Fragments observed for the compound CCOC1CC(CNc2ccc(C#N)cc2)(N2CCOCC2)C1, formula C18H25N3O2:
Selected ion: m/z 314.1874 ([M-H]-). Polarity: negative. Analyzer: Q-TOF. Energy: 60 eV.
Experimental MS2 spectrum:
ABUNDANT (>30%) at m/z 117.0455 [C7H5N2-].
LESS ABUNDANT (5-30%) at m/z 102.0350 [C7H4N-], 116.0504 [C8H6N-], 141.0445 [C9H5N2-], 143.0615 [C9H7N2-], 181.0767 [C12H9N2-], 194.0732 [C12H8N3-].
LOW ABUNDANCE (<5%) at m/z 80.0509 [C5H6N-], 115.0295 [C7H3N2-], 140.0511 [C10H6N-], 206.0720, 208.0876 [C13H10N3-].
